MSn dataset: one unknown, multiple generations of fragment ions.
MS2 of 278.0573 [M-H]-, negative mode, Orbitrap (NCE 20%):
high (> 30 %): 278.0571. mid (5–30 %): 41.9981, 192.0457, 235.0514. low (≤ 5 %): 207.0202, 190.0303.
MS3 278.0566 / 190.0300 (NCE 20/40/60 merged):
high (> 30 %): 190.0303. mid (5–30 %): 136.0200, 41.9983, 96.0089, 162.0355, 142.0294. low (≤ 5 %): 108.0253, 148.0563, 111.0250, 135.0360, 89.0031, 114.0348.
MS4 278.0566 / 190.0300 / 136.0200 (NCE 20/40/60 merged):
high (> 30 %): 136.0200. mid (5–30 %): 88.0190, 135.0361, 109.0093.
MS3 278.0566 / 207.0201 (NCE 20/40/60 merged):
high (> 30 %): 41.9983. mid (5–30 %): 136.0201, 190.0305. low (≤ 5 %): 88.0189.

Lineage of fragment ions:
C12H9FN3O4-, minus C2H4N2O2 gives C10H5FNO2-, minus C3H2O gives C7H3FNO-
C12H9FN3O4-, minus FH6NO2 gives C12H3N2O2-
1. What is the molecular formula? C12H10FN3O4
2. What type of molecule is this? Imidazolidines
3. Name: Fidarestat
4. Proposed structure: NC(=O)C1CC2(NC(=O)NC2=O)c2cc(F)ccc2O1
